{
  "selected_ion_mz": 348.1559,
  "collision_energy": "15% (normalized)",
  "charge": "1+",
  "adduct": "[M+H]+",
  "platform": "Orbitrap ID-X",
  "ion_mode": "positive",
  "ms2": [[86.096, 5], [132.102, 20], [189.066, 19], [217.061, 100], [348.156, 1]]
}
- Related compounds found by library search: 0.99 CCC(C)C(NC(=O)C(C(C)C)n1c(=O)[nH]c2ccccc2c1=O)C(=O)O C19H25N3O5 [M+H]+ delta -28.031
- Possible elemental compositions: C16H27FNO2PS (+0.6 ppm), C12H24F3N3O3S (-1.2 ppm), C17H21N3O5 (+1.4 ppm), C15H26FN3OS2 (-4.3 ppm); 29 CHNOPSFCl formulas within 5 ppm
- Anyone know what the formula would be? C17H21N3O5
- What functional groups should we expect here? carboxylic acid; amide; benzene ring; pyrimidine
- Substance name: EiM07-17663
- Structure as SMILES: CCC(C)C(NC(=O)C(C)n1c(=O)[nH]c2ccccc2c1=O)C(=O)O
